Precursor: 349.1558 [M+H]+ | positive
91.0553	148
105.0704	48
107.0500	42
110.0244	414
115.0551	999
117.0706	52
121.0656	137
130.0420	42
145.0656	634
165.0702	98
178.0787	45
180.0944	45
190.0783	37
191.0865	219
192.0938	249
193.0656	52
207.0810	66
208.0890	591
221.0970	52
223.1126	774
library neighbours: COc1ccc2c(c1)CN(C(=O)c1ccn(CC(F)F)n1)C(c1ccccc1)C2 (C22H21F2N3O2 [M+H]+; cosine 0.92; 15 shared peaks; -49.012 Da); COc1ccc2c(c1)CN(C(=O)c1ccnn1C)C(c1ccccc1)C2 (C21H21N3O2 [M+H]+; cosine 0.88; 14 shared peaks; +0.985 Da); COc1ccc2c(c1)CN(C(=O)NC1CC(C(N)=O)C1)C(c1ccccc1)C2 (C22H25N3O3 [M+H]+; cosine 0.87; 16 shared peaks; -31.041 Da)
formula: C21H20N2O3
fragments: 223.1126 C16H15O+; 145.0656 C10H9O+; 115.0551 C9H7+
smiles: COc1ccc2c(c1)CN(C(=O)c1ncoc1C)C(c1ccccc1)C2
instrument: Bruker timsTOF Pro 2
collision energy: 40 eV
ccs: 180.6
